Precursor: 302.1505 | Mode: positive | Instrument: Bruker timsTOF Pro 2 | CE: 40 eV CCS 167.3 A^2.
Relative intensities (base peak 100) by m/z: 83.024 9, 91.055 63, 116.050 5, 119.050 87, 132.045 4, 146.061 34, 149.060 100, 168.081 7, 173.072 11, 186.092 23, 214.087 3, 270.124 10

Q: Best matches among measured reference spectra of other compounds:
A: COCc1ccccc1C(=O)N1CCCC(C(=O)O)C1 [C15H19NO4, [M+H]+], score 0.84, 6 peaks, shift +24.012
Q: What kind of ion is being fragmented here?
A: [M+H]+
Q: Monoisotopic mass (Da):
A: 301.1426
Q: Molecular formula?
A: C16H19N3O3
Q: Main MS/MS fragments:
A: 270.124 C15H16N3O2+; 186.092 C12H12NO+; 168.081 C12H10N+; 149.060 C9H9O2+; 146.061 C9H8NO+; 119.050 C8H7O+; 91.055 C7H7+; 83.024 C3H3N2O+
Q: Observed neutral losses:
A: CH4O (methanol) to 270.124
Q: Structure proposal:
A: COCc1ccccc1C(=O)N1CCC(c2nc(C)no2)C1
